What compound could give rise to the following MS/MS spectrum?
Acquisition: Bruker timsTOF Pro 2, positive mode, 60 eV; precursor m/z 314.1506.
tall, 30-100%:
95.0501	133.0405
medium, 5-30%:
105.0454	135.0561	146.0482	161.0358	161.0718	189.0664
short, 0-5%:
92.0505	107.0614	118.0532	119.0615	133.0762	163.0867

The [M+H]+ assignment implies a neutral mass of 314.1506 - 1.0073 = 313.1433 Da.
Accurate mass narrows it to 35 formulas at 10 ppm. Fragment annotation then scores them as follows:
C10H19N9OS 0.0 ppm, 99%
C17H19N3O3 +2.2 ppm, 98%
C12H20ClN7O +4.9 ppm, 99%
C10H16FN9O2 +7.1 ppm, 100%
Tie-break: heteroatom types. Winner C17H19N3O3 (+2.2 ppm, RDBE 10); runner-up C10H16FN9O2 needs more element kinds.
Explaining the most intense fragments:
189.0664 C10H9N2O2+, loss of C7H11NO
161.0718 C9H9N2O+, loss of C8H11NO2
161.0358 C8H5N2O2+, loss of C9H15NO
146.0482 C8H6N2O+, loss of C9H14NO2
135.0561 C7H7N2O+, loss of C10H13NO2
133.0405 C7H5N2O+, loss of C10H15NO2
105.0454 C6H5N2+, loss of C11H15NO3
95.0501 C6H7O+, loss of C11H13N3O2
Confirmed: CCn1c(=O)[nH]c2cc(C(=O)N(C)Cc3ccc(C)o3)ccc21 (C17H19N3O3).
